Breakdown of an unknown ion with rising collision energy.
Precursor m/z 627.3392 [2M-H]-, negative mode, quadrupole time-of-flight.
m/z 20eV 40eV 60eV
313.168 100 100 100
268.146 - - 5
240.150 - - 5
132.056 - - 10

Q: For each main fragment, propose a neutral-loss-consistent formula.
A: 313.168 C17H21N4O2-
Q: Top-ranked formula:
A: C17H22N4O2
Q: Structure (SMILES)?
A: NC(=O)C1CCC(C2CCN(c3nc4ccccc4[nH]3)CC2)O1
